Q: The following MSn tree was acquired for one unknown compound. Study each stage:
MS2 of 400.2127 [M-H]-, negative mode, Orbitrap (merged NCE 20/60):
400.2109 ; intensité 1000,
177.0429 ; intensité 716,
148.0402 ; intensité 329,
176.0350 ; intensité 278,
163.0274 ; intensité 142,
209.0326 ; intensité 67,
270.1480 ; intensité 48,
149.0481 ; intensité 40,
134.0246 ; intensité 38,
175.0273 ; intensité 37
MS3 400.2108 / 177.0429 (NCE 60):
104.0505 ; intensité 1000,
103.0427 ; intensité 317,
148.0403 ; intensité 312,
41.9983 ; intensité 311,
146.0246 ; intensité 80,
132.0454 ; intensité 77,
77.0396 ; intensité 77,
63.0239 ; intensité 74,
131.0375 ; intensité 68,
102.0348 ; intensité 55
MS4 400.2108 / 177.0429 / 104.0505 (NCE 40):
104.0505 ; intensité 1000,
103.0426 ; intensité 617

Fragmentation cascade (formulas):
C23H30NO5-, minus C14H23O2 gives C9H7NO3-, minus C2HO3 gives C7H6N-
formula: C23H31NO5
class: Isoindoles and derivatives / Isoindolines
smiles: CC1CCC2C(C)(C)C(O)C(O)CC2(C)C12Cc1c(O)cc3c(c1O2)CNC3=O
name: Chartarlactam J
reported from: Stachybotrys chartarum
